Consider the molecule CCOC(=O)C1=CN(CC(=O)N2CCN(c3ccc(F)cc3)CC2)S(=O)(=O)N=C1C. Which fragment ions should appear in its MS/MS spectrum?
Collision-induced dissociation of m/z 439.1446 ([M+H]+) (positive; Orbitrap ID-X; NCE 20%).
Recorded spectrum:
[(439.145, 1.00)(C19H24FN4O5S+) (393.103, 0.33)(C17H18FN4O4S+) (329.141, 0.10)(C17H18FN4O2+) (313.146, 0.04)(C17H18FN4O+) (301.145, 0.04) (298.066, 0.03)(C12H13FN3O3S+) (246.103, 0.06) (234.103, 0.04)(C12H13FN3O+) (177.082, 0.04)(C10H10FN2+) (169.060, 0.08)(C7H9N2O3+) (142.086, 0.08)(C7H12NO2+) (84.044, 0.04)(C4H6NO+)]
